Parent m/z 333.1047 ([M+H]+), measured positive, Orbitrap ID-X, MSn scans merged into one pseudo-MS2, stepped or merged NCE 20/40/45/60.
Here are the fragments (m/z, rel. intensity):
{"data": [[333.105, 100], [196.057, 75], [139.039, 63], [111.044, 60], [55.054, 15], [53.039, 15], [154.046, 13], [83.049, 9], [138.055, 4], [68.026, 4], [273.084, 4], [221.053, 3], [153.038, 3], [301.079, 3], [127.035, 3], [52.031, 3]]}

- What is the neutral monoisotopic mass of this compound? 332.0972
- Which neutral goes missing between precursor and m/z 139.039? C10H8F2N2
- Determine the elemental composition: C17H14F2N2O3
- What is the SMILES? COCc1ccc(C(=O)Nc2cc(C)nc3c(F)cc(F)cc23)o1
